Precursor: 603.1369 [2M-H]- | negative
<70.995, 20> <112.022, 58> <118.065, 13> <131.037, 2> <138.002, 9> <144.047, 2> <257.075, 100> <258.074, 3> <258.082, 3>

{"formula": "C15H14N2O3S", "precursor_ion": "C30H27N4O6S2-", "name": "1-[2-(2-methyl-1,3-thiazol-4-yl)acetyl]-2,3-dihydro-1H-indole-3-carboxylic acid", "smiles": "C(=O)(Cc1csc(C)n1)N1CC(C(=O)O)c2ccccc21", "instrument": "Bruker timsTOF Pro 2", "collision_energy": "60 eV", "ccs": "243.2"}
